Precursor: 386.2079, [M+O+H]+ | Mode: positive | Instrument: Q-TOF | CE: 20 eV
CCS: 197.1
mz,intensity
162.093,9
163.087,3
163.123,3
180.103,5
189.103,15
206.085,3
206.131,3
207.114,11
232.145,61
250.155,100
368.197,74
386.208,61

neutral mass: 369.2052
formula: C21H27N3O3
fragments: 368.197 C21H26N3O3+, 250.155 C13H20N3O2+, 232.145 C13H18N3O+, 207.114 C11H15N2O2+, 189.103 C11H13N2O+
neutral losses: H2O (water) to 368.197
rdbe: 10
smiles: CCn1nc2c(c1C(=O)N1CCOc3ccc(C)cc3C1)CC(C)OC2C
